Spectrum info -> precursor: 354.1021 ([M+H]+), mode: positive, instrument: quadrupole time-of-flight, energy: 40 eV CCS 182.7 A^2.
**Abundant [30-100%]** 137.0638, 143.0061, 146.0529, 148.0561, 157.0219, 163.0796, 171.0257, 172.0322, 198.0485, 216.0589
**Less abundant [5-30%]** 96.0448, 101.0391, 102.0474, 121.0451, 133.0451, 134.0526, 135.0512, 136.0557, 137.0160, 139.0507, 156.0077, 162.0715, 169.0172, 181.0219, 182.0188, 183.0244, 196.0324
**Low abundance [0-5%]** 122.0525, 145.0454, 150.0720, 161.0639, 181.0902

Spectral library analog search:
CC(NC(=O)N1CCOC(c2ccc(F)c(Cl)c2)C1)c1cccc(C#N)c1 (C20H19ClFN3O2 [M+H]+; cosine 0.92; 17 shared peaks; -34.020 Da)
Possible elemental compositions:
C16H17ClFN3O3 (+1.6 ppm), C14H13F2N5O4 (+3.6 ppm), C24H16ClN (-6.5 ppm), C10H16FN5O8 (-9.8 ppm); 99 CHNOPSFCl formulas within 10 ppm
What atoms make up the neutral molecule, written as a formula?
C16H17ClFN3O3
Major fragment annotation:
216.0589 C10H12ClFNO+; 198.0485 C10H10ClFN+; 148.0561 C9H7FN+
Structure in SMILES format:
Cc1cc(CNC(=O)N2CCOC(c3ccc(F)c(Cl)c3)C2)on1
